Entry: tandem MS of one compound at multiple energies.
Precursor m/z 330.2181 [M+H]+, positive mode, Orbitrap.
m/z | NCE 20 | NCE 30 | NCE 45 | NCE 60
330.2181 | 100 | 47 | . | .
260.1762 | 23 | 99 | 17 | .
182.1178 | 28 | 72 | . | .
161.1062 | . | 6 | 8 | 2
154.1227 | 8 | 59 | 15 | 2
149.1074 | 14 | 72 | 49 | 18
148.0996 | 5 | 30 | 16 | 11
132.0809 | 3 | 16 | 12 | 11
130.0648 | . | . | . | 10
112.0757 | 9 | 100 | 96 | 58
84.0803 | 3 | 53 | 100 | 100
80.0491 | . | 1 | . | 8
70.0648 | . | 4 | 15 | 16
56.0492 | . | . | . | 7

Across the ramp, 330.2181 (C19H28N3O2+) is the base peak at the low end and 84.0803 (C5H10N+) at the high end.
Formula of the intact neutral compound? C19H27N3O2. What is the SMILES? C(=O)(CCC)N1CCCC(C(=O)N2CCCC2c2ccncc2)C1.
